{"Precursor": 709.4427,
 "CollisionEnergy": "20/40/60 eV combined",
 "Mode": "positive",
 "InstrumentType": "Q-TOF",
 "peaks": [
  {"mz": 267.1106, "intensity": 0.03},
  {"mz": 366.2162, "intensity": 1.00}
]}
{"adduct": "[2M+Na]+", "neutral_mass": "343.2260", "formula": "C20H29N3O2", "precursor_ion": "C40H58N6NaO4+", "smiles": "O=C(CCNC(=O)NC1CCCCC1)NCC1(c2ccccc2)CC1"}
